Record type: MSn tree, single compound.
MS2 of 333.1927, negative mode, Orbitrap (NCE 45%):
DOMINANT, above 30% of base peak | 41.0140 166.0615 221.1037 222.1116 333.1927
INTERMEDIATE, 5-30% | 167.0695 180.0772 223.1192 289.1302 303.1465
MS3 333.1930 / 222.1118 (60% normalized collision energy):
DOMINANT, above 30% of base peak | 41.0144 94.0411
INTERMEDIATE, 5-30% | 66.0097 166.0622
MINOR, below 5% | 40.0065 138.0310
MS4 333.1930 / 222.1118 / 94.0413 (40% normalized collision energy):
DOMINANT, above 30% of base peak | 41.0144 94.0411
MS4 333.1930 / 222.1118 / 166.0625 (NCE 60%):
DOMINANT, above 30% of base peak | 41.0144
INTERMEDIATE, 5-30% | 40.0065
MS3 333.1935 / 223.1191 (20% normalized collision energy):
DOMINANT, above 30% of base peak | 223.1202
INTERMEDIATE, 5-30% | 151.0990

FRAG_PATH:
C17H25N4O3-, minus C7H11O gives C10H14N4O2-, minus C6H10NO2 gives C4H4N3-
C17H25N4O3-, minus C7H11O gives C10H14N4O2-, minus C3H6N gives C7H8N3O2-
C17H25N4O3-, minus C7H10O gives C10H15N4O2-
Q: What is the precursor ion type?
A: [M-H]-
Q: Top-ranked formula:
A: C17H26N4O3
Q: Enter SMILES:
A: C=CC(C)(CC)C(=O)N1CCC(c2nc(C(=O)OCC)n[nH]2)CC1
Q: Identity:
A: ethyl 3-[1-(2-ethyl-2-methylbut-3-enoyl)piperidin-4-yl]-1H-1,2,4-triazole-5-carboxylate
